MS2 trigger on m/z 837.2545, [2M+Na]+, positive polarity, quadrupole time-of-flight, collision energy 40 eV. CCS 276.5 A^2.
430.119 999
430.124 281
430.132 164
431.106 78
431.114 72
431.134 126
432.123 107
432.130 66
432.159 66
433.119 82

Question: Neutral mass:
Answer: 407.1337
Question: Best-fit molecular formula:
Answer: C19H25N3O3S2
Question: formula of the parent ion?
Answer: C38H50N6NaO6S4+
Question: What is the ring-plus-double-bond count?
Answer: 9
